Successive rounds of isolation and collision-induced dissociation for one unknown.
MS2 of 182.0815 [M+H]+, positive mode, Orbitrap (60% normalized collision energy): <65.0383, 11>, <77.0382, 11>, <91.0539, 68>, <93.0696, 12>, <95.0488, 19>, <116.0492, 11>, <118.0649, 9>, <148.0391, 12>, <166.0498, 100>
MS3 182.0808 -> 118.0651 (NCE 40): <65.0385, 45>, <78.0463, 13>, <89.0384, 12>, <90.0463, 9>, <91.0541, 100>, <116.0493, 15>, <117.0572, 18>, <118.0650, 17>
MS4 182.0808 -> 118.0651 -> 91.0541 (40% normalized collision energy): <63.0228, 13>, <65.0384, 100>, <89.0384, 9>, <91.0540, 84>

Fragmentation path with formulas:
C9H12NO3+ -(CH4O3)-> C8H8N+ -(CHN)-> C7H7+
1. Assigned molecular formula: C9H11NO3
2. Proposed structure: c1(C(C)C)cc(C(=O)O)cc(=O)[nH]1
